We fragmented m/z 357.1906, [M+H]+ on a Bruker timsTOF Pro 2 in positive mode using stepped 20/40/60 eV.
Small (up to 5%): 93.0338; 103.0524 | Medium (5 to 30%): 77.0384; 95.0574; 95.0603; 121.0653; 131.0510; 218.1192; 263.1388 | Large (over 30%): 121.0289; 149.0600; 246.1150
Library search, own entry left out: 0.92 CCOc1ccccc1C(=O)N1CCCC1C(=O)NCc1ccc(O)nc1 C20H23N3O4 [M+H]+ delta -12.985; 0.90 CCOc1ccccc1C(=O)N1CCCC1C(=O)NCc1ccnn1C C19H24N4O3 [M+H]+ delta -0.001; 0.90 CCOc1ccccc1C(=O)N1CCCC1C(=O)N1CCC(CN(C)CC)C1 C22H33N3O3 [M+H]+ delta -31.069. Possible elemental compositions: C14H33ClN4S2 (-0.5 ppm), C19H24N4O3 (-4.3 ppm), C11H26ClFN8O2 (-5.1 ppm), C16H33FO3S2 (-6.2 ppm), C13H30Cl2N6O (-7.0 ppm); 49 CHNOPSFCl formulas within 10 ppm. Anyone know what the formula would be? C19H24N4O3. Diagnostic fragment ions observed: 77.0384 = phenyl. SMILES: CCOc1ccccc1C(=O)N1CCCC1C(=O)NC(C)c1cn[nH]c1. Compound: 1-(2-ethoxybenzoyl)-N-[1-(1H-pyrazol-4-yl)ethyl]pyrrolidine-2-carboxamide.
